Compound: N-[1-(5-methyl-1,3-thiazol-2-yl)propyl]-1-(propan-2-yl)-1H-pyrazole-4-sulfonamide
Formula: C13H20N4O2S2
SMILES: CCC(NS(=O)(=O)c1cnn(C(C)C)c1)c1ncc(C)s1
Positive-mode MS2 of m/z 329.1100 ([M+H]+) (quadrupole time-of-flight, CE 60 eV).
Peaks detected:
68.050[3]
70.996[3]
72.003[4]
73.011[64]
80.050[2] C5H6N+
85.011[14]
100.022[16] C4H6NS+
106.066[5]
107.030[7]
107.074[2]
112.022[98] C5H6NS+
114.037[2] C5H8NS+
130.991[8] C3H3N2O2S+
138.038[2] C7H8NS+
139.045[2] C7H9NS+
140.053[100] C7H10NS+
151.001[7]
178.997[11]
Collision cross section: 176.7
